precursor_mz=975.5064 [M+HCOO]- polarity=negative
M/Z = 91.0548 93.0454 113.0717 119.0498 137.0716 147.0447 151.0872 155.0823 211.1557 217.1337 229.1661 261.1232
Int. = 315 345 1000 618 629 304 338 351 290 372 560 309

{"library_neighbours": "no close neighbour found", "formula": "C46H66N12O9", "fragments": "261.1232 C14H17N2O3-, 217.1337 C13H17N2O-, 211.1557 C10H19N4O-, 147.0447 C9H7O2-, 119.0498 C8H7O-, 91.0548 C7H7-", "rdbe": "20", "groups": "carboxylic acid, amide, phenol, primary amine, guanidine, benzene ring, pyrrolidine", "smiles": "CCC(C)C(NC(=O)C(Cc1ccc(O)cc1)NC(=O)C(NC(=O)C(N)CCCN=C(N)N)C(C)C)C(=O)NC(Cc1cnc[nH]1)C(=O)N1CCCC1C(=O)NC(Cc1ccccc1)C(=O)O", "name": "Angiotensin iii", "instrument": "Orbitrap ID-X", "collision_energy": "NCE 60%"}
